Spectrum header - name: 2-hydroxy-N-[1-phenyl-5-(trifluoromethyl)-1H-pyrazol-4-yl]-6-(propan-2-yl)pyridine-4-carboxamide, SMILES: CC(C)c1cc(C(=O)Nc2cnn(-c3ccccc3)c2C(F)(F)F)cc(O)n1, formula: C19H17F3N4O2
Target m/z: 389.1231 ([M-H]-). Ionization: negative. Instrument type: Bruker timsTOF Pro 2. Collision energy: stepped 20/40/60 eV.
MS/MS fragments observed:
136.077:8[C8H10NO-] 159.036:2 187.031:33 189.067:7 198.040:2 223.069:11 243.075:4 255.039:2 270.062:8 302.094:3[C18H12N3O2-] 322.102:10 329.106:2[C19H13N4O2-] 349.111:7[C19H14FN4O2-] 362.112:3 389.123:100[C19H16F3N4O2-]
